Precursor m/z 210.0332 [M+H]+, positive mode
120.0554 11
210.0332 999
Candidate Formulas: C8H7N3O2S (+0.1 ppm), C6HF2N7 (-1.1 ppm), C7H9ClFNO3 (+2.0 ppm), C8H4F5N (-2.2 ppm), C6H9FNO4P (+2.9 ppm)
Formula: C8H7N3O2S
Precursor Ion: C8H8N3O2S+
Smiles: Cn1cc(-c2nc(C(=O)O)cs2)cn1
Instrument: Orbitrap ID-X
Collision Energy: NCE 20
